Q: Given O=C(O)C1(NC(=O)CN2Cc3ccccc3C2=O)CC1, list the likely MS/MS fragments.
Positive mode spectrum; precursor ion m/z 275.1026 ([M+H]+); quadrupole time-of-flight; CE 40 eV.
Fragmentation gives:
1) [91.054, 14] [C7H7+]
2) [118.065, 2] [C8H8N+]
3) [119.049, 5] [C8H7O+]
4) [146.061, 100] [C9H8NO+]
CCS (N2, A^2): 159.9
